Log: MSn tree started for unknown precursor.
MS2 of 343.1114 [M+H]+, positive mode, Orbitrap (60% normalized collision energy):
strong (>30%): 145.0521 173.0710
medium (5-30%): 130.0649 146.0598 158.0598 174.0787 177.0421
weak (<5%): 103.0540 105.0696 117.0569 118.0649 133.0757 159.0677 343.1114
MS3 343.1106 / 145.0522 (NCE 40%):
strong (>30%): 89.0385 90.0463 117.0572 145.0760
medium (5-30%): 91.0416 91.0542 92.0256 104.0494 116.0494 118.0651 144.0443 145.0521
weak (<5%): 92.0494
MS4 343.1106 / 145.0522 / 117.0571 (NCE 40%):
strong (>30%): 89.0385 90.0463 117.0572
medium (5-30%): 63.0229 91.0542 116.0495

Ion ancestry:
C18H19N2O3S+, minus C9H12NO2S gives C9H7NO+, minus CO gives C8H7N+
Neutral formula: C18H18N2O3S. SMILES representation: Cc1ccc(S(=O)(=O)NCc2cncc(-c3ccco3)c2)cc1C.
